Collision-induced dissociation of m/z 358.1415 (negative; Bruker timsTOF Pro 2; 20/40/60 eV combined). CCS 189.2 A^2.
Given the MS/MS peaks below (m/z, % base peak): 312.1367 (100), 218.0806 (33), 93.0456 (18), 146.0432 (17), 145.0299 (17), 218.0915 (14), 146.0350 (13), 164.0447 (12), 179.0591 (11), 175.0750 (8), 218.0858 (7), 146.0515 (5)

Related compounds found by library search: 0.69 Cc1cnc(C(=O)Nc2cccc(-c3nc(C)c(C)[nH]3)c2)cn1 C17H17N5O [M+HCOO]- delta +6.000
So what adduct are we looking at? [M+HCOO]-
Assigned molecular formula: C17H19N3O3
What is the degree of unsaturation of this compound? 10
Substructure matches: amide, benzene ring, pyrazole
Connectivity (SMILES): CCOc1ccc2c(c1)C=C(C(=O)NC(C)c1cn[nH]c1)CO2
